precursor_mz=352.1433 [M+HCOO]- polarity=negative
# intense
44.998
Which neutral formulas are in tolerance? C16H22ClN3O (-0.1 ppm), C13H25NO5S (-0.8 ppm), C9H21F4N5S (-0.9 ppm), C12H23FN3O3P (-3.3 ppm); 11 CHNOPSFCl formulas within 5 ppm. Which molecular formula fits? C16H22ClN3O. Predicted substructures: alcohol, benzene ring, aryl chloride. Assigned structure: n1cncn1CC(O)(CCc1ccc(Cl)cc1)C(C)(C)C. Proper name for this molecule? Tebuconazole. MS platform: Orbitrap ID-X. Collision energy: NCE 20.
